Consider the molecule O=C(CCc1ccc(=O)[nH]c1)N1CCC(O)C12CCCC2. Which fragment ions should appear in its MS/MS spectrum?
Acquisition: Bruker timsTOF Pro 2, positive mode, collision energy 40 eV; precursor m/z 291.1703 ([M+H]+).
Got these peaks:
tall (over 30%):
108.0449 / 124.1125 / 150.0554
medium (5 to 30%):
79.0549 / 95.0860 / 107.0861 / 122.0605 / 167.0820
